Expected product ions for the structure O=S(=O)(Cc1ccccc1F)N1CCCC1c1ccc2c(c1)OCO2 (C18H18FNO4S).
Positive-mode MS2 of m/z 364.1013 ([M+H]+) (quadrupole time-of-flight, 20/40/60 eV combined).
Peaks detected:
>30%: 208.0709; 187.0650; 174.0725; 145.0465; 126.0361 [C6H8NS+]; 109.0444 [C7H6F+]; 83.0289
5-30%: 114.0377 [C5H8NS+]
Collision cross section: 194.0
